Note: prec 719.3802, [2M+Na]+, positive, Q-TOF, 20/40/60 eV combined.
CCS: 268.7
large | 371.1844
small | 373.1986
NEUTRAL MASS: 348.1950
FORMULA: C21H24N4O
FRAGMENTS: 371.1844 C21H24N4NaO+
